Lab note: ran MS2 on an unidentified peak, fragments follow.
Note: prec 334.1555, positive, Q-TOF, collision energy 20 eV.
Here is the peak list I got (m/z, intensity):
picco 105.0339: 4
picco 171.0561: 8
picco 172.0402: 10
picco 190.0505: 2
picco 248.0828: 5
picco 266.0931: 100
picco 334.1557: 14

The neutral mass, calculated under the [M+H]+ assumption, is 334.1555 - 1.0073 = 333.1482 Da.
Taking C20H19N3O2 from the 46 candidates at 10 ppm (+1.5 ppm error, RDBE 13).
Fragment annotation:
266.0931 C15H12N3O2+, loss of C5H8
248.0828 C15H10N3O+, loss of C5H10O
172.0402 C10H6NO2+, loss of C10H14N2
171.0561 C10H7N2O+, loss of C10H13NO
Q: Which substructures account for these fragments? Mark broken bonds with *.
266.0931 *N(C(=O)c1coc(-c2ccccc2)n1)c1ccccn1
172.0402 *C(=O)c1coc(-c2ccccc2)n1
So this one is N-cyclopentyl-2-phenyl-N-(pyridin-2-yl)-1,3-oxazole-4-carboxamide, C20H19N3O2, with SMILES c1(N(C(=O)c2coc(-c3ccccc3)n2)C2CCCC2)ccccn1.
